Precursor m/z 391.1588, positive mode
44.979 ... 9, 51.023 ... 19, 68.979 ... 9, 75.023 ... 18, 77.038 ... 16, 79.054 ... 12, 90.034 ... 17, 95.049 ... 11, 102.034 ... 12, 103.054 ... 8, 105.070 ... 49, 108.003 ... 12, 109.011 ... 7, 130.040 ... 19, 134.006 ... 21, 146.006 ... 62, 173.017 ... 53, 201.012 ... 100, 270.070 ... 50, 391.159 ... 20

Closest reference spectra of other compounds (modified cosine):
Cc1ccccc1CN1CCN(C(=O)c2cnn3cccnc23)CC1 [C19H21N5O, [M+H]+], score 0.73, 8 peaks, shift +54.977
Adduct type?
[M+H]+
Calc. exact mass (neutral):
390.1514
What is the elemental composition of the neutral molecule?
C22H22N4OS
Fragment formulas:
270.070 C14H12N3OS+; 201.012 C10H5N2OS+; 105.070 C8H9+
Any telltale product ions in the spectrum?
77.038 = phenyl
Proposed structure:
CCCc1[nH]n(-c2nc3ccccc3s2)c(=O)c1C=NCCc1ccccc1
MS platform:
Orbitrap ID-X, MSn scans merged into one pseudo-MS2
Energy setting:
merged NCE 20/40/45/60
